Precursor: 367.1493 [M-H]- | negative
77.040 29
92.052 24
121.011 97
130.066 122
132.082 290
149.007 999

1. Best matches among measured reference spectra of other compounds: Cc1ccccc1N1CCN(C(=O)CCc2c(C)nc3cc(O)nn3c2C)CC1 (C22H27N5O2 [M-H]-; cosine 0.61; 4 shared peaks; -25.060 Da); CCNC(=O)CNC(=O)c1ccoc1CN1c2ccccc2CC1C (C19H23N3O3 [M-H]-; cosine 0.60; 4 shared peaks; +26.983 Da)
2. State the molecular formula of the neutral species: C21H24N2O2S
3. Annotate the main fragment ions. 149.007 C8H5OS-, 132.082 C9H10N-, 130.066 C9H8N-, 121.011 C7H5S-
4. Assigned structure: CC(C)NC(=O)CSc1ccccc1C(=O)Nc1ccc2c(c1)CCC2
5. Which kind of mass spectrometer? Bruker timsTOF Pro 2
6. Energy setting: 60 eV
7. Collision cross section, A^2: 193.0
